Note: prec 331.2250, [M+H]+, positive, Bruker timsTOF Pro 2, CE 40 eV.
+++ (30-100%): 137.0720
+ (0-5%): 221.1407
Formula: C17H26N6O
Smiles: Cc1nn(C)c(C)c1C(=O)N1CCCCC1c1n[nH]c(C(C)C)n1
